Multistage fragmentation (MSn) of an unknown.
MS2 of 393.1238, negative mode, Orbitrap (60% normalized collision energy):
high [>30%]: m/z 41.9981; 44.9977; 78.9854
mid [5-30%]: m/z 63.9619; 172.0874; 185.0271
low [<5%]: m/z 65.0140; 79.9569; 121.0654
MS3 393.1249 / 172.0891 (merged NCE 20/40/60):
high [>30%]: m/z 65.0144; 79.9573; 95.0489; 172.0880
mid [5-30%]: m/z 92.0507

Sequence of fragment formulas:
C17H21N4O5S-, minus C7H11NO5S gives C10H10N3-
1. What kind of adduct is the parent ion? [M+HCOO]-
2. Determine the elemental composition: C16H20N4O3S
3. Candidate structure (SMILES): Cc1cc(NC(=O)NC2(C)CCS(=O)(=O)C2)nn1-c1ccccc1
